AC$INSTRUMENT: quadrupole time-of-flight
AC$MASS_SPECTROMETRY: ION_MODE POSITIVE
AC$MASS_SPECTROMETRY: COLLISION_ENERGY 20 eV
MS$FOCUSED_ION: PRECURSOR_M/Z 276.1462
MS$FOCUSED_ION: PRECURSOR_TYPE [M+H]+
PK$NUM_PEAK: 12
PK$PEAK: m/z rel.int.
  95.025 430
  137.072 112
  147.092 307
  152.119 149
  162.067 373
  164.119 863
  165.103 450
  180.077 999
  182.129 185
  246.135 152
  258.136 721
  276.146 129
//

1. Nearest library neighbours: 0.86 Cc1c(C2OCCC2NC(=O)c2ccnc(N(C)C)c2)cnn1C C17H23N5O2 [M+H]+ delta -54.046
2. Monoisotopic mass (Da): 275.1382
3. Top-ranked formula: C13H17N5O2
4. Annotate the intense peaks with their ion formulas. 258.136 C13H16N5O+; 180.077 C8H10N3O2+; 164.119 C9H14N3+
5. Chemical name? N-[(2R,3S)-2-(1-ethyl-1H-pyrazol-4-yl)oxolan-3-yl]-1H-pyrazole-3-carboxamide
6. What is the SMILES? CCn1cc(C2OCCC2NC(=O)c2cc[nH]n2)cn1
